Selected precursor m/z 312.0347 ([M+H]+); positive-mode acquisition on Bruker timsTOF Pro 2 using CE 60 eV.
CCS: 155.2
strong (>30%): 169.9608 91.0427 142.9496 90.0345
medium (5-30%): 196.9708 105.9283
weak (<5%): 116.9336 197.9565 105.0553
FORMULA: C12H14BrN3O2
FRAGMENTS: 197.9565 C7H5BrNO+, 196.9708 C7H6BrN2+, 169.9608 C6H5BrN+, 91.0427 C6H5N+, 90.0345 C6H4N+
SMILES: Cc1ccc(Br)c(C(=O)N2CCN(C)C(=O)C2)n1
